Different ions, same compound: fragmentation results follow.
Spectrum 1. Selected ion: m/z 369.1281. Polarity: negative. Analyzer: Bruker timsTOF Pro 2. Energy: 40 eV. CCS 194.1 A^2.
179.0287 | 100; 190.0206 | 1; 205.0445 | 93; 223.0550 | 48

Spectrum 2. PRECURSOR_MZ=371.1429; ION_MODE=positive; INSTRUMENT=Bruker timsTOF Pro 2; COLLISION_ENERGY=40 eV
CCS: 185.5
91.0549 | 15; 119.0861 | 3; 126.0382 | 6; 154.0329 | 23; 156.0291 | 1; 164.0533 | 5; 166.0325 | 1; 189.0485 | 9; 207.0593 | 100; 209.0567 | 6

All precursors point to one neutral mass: 370.1354 from 369.1281 as [M-H]-; 370.1356 from 371.1429 as [M+H]+.
Elemental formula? C20H22N2O3S
Main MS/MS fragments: from the [M+H]+ precursor, 207.0593 C10H11N2OS+, 189.0485 C10H9N2S+, 119.0861 C9H11+, 91.0549 C7H7+
Structure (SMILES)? CCC(C(=O)OC(C)c1nc2sc(C)c(C)c2c(=O)[nH]1)c1ccccc1
